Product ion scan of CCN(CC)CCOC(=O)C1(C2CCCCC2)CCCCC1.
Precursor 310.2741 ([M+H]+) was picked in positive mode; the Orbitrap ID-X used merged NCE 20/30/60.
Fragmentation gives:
310.2749 (100) "C19H36NO2+"
165.1641 (78) "C12H21+"
83.0854 (75) "C6H11+"
109.1012 (68) "C8H13+"
55.0541 (45) "C4H7+"
100.1121 (39) "C6H14N+"
95.0855 (39) "C7H11+"
237.1857 (38) "C15H25O2+"
155.1068 (30) "C9H15O2+"
67.0541 (25) "C5H7+"
81.0698 (18) "C6H9+"
73.0283 (11) "C3H5O2+"
